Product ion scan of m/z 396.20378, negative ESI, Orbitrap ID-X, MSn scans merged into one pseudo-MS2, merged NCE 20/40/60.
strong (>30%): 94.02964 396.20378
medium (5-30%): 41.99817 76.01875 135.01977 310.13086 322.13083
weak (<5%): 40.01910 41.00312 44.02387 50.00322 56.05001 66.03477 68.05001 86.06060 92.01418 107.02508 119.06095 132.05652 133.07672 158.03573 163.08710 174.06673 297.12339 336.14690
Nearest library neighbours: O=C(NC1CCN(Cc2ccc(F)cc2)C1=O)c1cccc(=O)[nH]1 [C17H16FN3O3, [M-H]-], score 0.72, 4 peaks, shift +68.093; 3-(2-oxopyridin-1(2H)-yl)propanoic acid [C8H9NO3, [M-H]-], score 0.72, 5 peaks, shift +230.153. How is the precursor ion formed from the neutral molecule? [M-H]-. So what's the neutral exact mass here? 397.2114. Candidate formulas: C21H27N5O3 (-0.8 ppm), C20H35Cl2F2N (-1.0 ppm), C16H30F3N5OS (-3.2 ppm), C15H33Cl2N7O (-3.3 ppm); 27 CHNOPSFCl formulas within 5 ppm. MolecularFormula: C21H27N5O3. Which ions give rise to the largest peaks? 322.13083 C17H16N5O2-; 310.13086 C16H16N5O2-; 76.01875 C5H2N-; 41.99817 CNO-; 41.00312 C2HO-. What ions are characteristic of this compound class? 41.99817 = cyanate. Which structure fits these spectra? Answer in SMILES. CC1CN(c2ccc(NC(=O)c3ccc(N4CCOCC4)nc3)cn2)CC(C)O1.
